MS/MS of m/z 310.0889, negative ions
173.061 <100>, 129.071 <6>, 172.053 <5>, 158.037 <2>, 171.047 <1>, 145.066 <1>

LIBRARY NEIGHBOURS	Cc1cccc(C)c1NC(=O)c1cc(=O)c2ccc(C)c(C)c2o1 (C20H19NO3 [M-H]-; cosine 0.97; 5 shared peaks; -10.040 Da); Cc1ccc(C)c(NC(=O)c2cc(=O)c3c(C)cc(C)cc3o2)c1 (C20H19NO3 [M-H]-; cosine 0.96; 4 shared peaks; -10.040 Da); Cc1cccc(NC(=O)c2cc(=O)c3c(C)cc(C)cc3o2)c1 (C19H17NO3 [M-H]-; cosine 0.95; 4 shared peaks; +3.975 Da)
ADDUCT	[M-H]-
FORMULA	C18H14FNO3
FRAGMENTS	173.061 C11H9O2-, 172.053 C11H8O2-, 129.071 C10H9-
RDBE	12
SMILES	Cc1ccc2c(=O)cc(C(=O)Nc3ccc(F)cc3)oc2c1C
INSTRUMENT	Bruker timsTOF Pro 2
COLLISION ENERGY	40 eV
CCS	174.1
